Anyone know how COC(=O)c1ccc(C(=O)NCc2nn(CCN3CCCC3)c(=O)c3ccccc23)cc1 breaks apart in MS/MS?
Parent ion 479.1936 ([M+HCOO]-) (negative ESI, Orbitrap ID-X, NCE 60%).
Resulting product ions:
mass=44.9976, height=0.08 CHO2- | mass=102.0342, height=1.00 C7H4N- | mass=121.0288, height=0.19 | mass=146.0238, height=0.05 | mass=203.0453, height=0.04 | mass=242.1288, height=0.13 C14H16N3O- | mass=317.0799, height=0.05 | mass=406.1774, height=0.04 C23H24N3O4-
